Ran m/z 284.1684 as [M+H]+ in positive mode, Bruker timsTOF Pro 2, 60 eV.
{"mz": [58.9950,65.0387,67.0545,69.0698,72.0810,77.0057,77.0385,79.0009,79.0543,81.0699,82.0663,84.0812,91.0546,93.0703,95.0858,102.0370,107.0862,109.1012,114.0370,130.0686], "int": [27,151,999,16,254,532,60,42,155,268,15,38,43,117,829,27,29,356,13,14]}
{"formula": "C15H25NO2S", "smiles": "CC1(C)CN(C(=O)CC2CC3CCC2C3)CCS1=O"}
